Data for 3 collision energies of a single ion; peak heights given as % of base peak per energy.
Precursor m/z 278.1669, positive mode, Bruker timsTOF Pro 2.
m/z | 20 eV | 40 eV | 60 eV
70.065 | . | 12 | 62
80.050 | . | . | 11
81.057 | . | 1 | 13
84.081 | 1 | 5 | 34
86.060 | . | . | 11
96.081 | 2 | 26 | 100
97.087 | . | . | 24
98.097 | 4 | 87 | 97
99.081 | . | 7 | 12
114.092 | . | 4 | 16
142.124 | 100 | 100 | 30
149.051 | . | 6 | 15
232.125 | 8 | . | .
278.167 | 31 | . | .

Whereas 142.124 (C8H16NO+) is the most intense fragment under gentle conditions, 96.081 (C6H10N+) prevails under harsh ones.
Adduct: [M+H]+
Determine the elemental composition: C15H20FN3O
Resolved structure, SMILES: CCOC1CCCN(Cc2nc3c(F)cccc3[nH]2)C1
